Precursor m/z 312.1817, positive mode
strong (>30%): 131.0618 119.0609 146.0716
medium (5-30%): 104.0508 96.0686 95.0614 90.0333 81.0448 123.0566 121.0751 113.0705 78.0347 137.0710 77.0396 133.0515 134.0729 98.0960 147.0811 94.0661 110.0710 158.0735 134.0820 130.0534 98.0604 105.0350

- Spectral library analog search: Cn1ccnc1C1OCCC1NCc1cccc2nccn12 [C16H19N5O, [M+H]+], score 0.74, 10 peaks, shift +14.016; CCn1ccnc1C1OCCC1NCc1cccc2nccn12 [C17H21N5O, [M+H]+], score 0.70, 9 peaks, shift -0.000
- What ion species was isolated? [M+H]+
- Write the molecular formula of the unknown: C17H21N5O
- What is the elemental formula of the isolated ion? C17H22N5O+
- What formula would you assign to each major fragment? 146.0716 C8H8N3+, 131.0618 C8H7N2+, 119.0609 C7H7N2+, 104.0508 C7H6N+, 96.0686 C5H8N2+
- Library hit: (2S,3S)-N-({imidazo[1,2-a]pyridin-5-yl}methyl)-2-(1-methyl-1H-imidazol-2-yl)oxan-3-amine
- Enter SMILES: C1CCC(NCc2cccc3nccn23)C(c2nccn2C)O1
- Which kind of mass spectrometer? Bruker timsTOF Pro 2
- Collision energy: 60 eV
- Collision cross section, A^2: 256.2
